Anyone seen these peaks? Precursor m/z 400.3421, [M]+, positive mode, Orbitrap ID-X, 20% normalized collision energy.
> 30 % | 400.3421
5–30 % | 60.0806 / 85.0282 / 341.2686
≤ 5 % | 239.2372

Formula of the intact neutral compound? C23H46NO4+
Assign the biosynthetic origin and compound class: Fatty acids; Fatty esters
Known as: Palmitoylcarnitine
What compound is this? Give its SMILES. CCCCCCCCCCCCCCCC(=O)OC(CC(=O)O)C[N+](C)(C)C
What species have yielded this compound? Homo sapiens
